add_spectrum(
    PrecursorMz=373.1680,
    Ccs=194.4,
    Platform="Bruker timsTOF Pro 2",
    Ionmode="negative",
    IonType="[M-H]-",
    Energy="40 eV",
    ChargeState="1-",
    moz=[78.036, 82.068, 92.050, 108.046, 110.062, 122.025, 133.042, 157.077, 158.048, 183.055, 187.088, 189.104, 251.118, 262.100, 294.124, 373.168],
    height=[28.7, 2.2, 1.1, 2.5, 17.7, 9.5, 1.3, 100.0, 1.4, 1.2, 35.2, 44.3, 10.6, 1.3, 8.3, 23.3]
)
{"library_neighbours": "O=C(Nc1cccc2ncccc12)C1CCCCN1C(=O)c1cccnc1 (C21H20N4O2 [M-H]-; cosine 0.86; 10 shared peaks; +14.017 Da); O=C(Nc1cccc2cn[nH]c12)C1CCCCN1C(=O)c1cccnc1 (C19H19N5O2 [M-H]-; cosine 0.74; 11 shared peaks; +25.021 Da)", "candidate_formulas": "C13H24FN8O2P (+2.4 ppm), C22H22N4O2 (+2.7 ppm), C19H32ClO3P (-6.6 ppm), C19H23F5N2 (-7.7 ppm), C15H29ClF2N2O4 (-8.3 ppm); 81 CHNOPSFCl formulas within 10 ppm", "formula": "C22H22N4O2", "fragments": "189.104 C11H13N2O-; 187.088 C11H11N2O-; 157.077 C10H9N2-; 110.062 C6H8NO-; 78.036 C5H4N-", "smiles": "Cc1ccc(NC(=O)C2CCCCN2C(=O)c2cccnc2)c2cccnc12", "name": "N-(8-methylquinolin-5-yl)-1-(pyridine-3-carbonyl)piperidine-2-carboxamide"}
